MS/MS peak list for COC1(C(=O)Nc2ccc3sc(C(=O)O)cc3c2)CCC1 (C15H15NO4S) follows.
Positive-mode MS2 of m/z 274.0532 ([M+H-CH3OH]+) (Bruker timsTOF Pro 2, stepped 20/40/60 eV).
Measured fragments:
**DOMINANT, above 30% of base peak** 274.053
**INTERMEDIATE, 5-30%** 89.039, 109.011, 121.011, 165.001, 173.030, 176.053, 186.038, 188.017, 188.054, 192.013, 206.028, 212.053, 228.012, 228.047, 230.026, 230.061, 232.006, 246.022, 246.058
